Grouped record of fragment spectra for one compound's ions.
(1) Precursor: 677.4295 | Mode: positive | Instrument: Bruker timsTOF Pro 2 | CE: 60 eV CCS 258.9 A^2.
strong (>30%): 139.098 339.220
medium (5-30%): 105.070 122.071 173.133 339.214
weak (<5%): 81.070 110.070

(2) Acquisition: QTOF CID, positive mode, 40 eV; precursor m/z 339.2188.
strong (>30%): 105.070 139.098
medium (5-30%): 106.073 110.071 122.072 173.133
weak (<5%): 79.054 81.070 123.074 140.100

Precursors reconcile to 338.2111 from 677.4295 as [2M+H]+, 338.2115 from 339.2188 as [M+H]+.
Question: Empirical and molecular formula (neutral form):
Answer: C20H26N4O
Question: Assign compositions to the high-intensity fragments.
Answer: from the [2M+H]+ precursor, 339.220 C20H27N4O+, 173.133 C13H17+, 139.098 C6H11N4+, 122.071 C6H8N3+, 105.070 C8H9+
Question: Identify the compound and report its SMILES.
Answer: Cc1ccccc1C1(C(=O)NCc2nnc3n2CCC3)CCCCC1
